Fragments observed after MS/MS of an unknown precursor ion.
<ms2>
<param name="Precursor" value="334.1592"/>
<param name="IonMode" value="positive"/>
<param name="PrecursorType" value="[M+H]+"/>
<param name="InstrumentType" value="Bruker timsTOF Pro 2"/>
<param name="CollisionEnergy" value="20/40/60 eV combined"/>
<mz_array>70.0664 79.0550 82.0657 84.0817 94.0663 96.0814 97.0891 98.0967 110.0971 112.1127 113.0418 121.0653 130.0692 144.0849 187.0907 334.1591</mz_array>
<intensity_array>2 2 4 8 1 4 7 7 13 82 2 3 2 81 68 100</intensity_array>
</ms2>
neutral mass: 333.1511
precursor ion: C17H24N3O2S+
fragments: 144.0849 C7H14NS+; 112.1127 C7H14N+; 110.0971 C7H12N+; 98.0967 C6H12N+; 97.0891 C6H11N+; 96.0814 C6H10N+; 84.0817 C5H10N+; 82.0657 C5H8N+
diagnostic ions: 121.0653 = methoxybenzyl, 84.0817 = tetrahydropyridinium (piperidine type)
formula: C17H23N3O2S
rdbe: 8
groups: methoxy; tertiary amine; thioether; benzene ring; piperidine
smiles: COc1ccc(Cc2nnc(SCC3CCCN(C)C3)o2)cc1
